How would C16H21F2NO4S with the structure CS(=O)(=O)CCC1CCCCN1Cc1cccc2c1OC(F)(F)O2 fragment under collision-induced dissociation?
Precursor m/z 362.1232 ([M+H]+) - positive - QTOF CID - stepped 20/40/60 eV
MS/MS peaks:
S (above 30% of base peak)	362.1253 [C16H22F2NO4S+], 171.0258
M (5-30%)	105.0340 [C7H5O+], 77.0392, 190.0903 [C8H16NO2S+]
W (below 5%)	110.0969 [C7H12N+]
